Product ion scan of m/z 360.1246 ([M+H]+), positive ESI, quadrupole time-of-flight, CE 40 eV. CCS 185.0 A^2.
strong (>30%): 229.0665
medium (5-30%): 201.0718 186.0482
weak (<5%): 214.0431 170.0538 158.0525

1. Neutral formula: C19H18FNO5
2. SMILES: N1(C(=O)c2ccc(-c3ccc(OC)cc3)cc2F)CCOC(C(=O)O)C1
